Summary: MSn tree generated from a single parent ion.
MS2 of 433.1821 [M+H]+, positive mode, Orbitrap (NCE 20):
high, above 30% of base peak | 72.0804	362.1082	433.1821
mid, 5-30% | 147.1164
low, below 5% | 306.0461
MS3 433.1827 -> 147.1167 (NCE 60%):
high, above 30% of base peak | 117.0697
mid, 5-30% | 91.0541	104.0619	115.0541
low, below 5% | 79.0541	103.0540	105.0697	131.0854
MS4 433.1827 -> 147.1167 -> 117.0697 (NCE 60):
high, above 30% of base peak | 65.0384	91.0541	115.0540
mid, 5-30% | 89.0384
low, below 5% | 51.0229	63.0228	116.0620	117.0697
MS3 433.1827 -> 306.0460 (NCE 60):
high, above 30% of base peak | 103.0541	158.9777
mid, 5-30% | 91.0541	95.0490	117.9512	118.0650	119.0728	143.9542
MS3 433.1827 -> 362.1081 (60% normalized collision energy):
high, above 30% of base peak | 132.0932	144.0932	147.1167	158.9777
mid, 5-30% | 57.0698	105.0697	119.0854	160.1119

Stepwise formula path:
C22H30ClN4OS+ -(C11H15ClN4OS)-> C11H15+ -(C2H6)-> C9H9+
C22H30ClN4OS+ -(C8H17N)-> C14H13ClN3OS+
C22H30ClN4OS+ -(C4H9N)-> C18H21ClN3OS+
- What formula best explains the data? C22H29ClN4OS
- What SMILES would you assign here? CSc1ncc(Cl)c(C(=O)NCC(c2ccc(C(C)(C)C)cc2)N2CCCC2)n1
